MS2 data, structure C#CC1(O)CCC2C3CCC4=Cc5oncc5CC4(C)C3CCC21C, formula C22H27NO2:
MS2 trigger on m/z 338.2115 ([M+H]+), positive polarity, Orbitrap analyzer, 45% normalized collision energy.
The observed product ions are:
70.0283 37 C3H4NO+
70.0647 45
79.0538 31 C6H7+
81.0695 26 C6H9+
84.0440 28 C4H6NO+
91.0538 58 C7H7+
93.0694 45 C7H9+
105.0694 59 C8H9+
117.0695 31 C9H9+
119.0851 38 C9H11+
120.0803 73 C8H10N+
121.0643 53 C8H9O+
129.0694 27 C10H9+
131.0851 38 C10H11+
143.0851 39 C11H11+
148.0752 100 C9H10NO+
155.0848 25 C12H11+
157.1007 32 C12H13+
